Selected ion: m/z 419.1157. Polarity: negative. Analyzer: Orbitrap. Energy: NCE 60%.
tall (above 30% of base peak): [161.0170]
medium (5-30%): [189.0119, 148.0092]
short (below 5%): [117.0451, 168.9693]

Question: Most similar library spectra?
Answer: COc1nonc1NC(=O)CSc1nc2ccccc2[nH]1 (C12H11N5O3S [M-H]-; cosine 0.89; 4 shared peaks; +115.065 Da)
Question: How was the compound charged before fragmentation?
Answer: [M-H]-
Question: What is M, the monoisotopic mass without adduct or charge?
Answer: 420.1232
Question: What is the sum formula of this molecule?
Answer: C20H19F3N4OS
Question: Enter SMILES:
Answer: c12ccccc1nc(SCC(=O)N1CCN(c3cccc(C(F)(F)F)c3)CC1)[nH]2
